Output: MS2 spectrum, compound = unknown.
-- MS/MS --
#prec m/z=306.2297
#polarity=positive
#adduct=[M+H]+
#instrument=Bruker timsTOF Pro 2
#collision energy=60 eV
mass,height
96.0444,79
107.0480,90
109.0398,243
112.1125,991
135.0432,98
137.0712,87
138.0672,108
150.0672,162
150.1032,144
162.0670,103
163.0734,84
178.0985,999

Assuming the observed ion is [M+H]+, M is 306.2297 - 1.0073 = 305.2224 Da.
Tolerance 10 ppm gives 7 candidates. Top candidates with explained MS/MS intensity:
C16H27N5O +2.8 ppm, 100%
C16H35NS2 +4.4 ppm, 31%
C15H31NO5 +7.2 ppm, 31%
Second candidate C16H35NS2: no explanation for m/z 178.0985. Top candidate C16H27N5O: C9H12N3O+.
Since C16H27N5O explains more fragment intensity than any rival, it was chosen (+2.8 ppm, RDBE 6).
Breaking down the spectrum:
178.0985 C9H12N3O+, loss of C7H16N2
150.1032 C8H12N3+, loss of C8H16N2O
150.0672 C7H8N3O+, loss of C9H20N2
112.1125 C7H14N+, loss of C9H14N4O
109.0398 C5H5N2O+, loss of C11H23N3
Fragment-to-structure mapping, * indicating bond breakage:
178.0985 *CCN(CC*)c1nccc(OC)n1
112.1125 *CCN1CCCCC1
109.0398 *c1nccc(OC)n1
Assigned: 4-methoxy-2-{4-[2-(piperidin-1-yl)ethyl]piperazin-1-yl}pyrimidine / C16H27N5O / COc1ccnc(N2CCN(CCN3CCCCC3)CC2)n1
